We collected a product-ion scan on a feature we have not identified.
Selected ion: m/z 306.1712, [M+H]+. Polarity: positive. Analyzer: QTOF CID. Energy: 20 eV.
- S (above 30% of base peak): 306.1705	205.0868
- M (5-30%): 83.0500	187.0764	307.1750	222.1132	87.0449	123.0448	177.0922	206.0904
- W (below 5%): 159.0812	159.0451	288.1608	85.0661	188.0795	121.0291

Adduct [M+H]+ -> M = 306.1712 - 1.0073 = 305.1639 Da
Within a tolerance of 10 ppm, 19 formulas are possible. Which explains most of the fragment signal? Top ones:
C17H23NO4 +4.0 ppm, 83%
C12H24ClN5O2 +6.8 ppm, 54%
C11H24N5O3P +7.4 ppm, 74%
C10H20FN7O3 +9.0 ppm, 78%
Fragment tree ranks C17H23NO4 first (+4.0 ppm, RDBE 7).
Identify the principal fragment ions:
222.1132 C12H16NO3+, loss of C5H8O
205.0868 C12H13O3+, loss of C5H11NO
187.0764 C12H11O2+, loss of C5H13NO2
87.0449 C4H7O2+, loss of C13H17NO2
83.0500 C5H7O+, loss of C12H17NO3
Substructures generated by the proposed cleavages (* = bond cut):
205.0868 *C(=O)c1ccccc1OCC1CCCO1
Candidate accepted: O1CCCC1COc1ccccc1C(=O)NCC1CCCO1, C17H23NO4.
